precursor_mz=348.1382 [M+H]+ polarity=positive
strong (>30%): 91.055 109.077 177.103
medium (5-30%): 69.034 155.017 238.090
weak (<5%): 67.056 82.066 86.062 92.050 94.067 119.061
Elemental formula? C17H21N3O3S
For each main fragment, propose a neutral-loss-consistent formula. 238.090 C12H16NO2S+, 177.103 C10H13N2O+, 155.017 C7H7O2S+, 109.077 C6H9N2+, 91.055 C7H7+
Substructure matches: sulfonamide; benzene ring
SMILES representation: Cc1ccc(S(=O)(=O)NC2(c3noc(C4CC4)n3)CCCC2)cc1
MS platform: Bruker timsTOF Pro 2
Energy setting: 40 eV
Collision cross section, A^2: 263.9
